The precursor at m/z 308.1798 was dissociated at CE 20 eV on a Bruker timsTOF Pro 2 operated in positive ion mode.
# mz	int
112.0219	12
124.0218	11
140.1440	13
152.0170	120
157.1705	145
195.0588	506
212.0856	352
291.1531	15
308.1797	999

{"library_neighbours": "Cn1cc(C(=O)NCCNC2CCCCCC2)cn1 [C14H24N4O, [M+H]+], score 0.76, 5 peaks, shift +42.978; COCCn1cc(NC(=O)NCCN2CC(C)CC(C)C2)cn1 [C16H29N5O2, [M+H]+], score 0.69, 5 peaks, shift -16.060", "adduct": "[M+H]+", "neutral_mass": "307.1718", "formula": "C16H25N3OS", "fragments": "212.0856 C9H14N3OS+, 195.0588 C9H11N2OS+, 157.1705 C9H21N2+", "rdbe": "6", "smiles": "O=C(CSc1ccncc1)NCCNC1CCCCCC1"}
